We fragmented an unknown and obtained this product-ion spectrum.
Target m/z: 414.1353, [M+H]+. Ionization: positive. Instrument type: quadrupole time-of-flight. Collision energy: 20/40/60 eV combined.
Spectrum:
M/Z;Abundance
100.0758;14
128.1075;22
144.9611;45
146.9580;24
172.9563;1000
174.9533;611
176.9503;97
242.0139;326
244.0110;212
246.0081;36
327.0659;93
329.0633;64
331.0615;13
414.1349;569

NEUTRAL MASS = 413.1273
PRECURSOR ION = C19H26Cl2N3O3+
FRAGMENTS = 327.0659 C15H17Cl2N2O2+, 242.0139 C11H10Cl2NO+, 172.9563 C7H3Cl2O+, 144.9611 C6H3Cl2+
NEUTRAL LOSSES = C4H9NO (morpholine) to 327.0659
FORMULA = C19H25Cl2N3O3
RDBE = 8
GROUPS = amide, tertiary amine, benzene ring, morpholine, pyrrolidine, aryl chloride
SMILES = C1CN(CCCNC(=O)C2CCCN2C(=O)c2cc(Cl)ccc2Cl)CCO1
NAME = 1-(2,5-dichlorobenzoyl)-N-[3-(morpholin-4-yl)propyl]pyrrolidine-2-carboxamide
